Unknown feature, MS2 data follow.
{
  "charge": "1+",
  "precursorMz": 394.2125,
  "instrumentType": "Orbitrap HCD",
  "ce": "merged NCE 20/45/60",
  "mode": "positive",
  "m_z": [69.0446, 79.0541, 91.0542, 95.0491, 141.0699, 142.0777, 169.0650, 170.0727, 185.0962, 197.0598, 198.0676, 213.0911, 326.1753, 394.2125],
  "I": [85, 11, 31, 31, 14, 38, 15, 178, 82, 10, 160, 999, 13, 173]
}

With [M+H]+ as the ion type, we get M = 394.2125 - 1.0073 = 393.2052.
Got 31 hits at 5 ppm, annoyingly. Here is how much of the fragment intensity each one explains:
C23H27N3O3 0.0 ppm, 100%
C16H27N9OS -1.8 ppm, 100%
C18H28ClN7O +2.1 ppm, 100%
C17H28N7O2P +2.6 ppm, 100%
C20H28FN3O4 -3.0 ppm, 99%
Fragment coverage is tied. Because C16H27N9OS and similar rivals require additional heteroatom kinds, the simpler C23H27N3O3 is chosen (0.0 ppm; RDBE 12).
Fragment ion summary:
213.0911 C14H13O2+, loss of C9H15N3O
198.0676 C13H10O2+, loss of C10H18N3O
185.0962 C13H13O+, loss of C10H15N3O2
170.0727 C12H10O+, loss of C11H18N3O2
142.0777 C11H10+, loss of C12H18N3O3
91.0542 C7H7+, loss of C16H21N3O3; benzyl/tropylium
69.0446 C3H5N2+, loss of C20H23NO3
Matched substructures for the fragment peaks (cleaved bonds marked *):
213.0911 *Cc1ccc(Oc2ccccc2OC)cc1
198.0676 *c1ccc(Oc2ccccc2OC)cc1
185.0962 *Cc1ccc(Oc2ccccc2*)cc1
170.0727 *c1ccc(Oc2ccccc2*)cc1
With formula C23H27N3O3, the structure that explains the spectrum is COc1ccccc1Oc1ccc(CNC2CC(Cn3ccnc3)CC2O)cc1.
